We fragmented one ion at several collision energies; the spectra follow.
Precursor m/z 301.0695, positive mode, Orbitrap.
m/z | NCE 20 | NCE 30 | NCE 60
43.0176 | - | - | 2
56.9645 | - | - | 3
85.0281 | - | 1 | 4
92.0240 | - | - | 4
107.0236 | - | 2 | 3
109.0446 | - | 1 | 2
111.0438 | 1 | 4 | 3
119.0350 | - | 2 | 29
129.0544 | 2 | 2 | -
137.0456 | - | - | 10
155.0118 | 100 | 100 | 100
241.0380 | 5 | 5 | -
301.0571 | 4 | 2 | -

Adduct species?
[M+H]+
Which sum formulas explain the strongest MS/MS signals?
155.0118 C5H4ClN4+, 119.0350 C5H3N4+
What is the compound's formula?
C11H13ClN4O4
Which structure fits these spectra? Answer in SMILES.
CC1(O)C(O)C(CO)OC1n1cnc2c(Cl)ncnc21
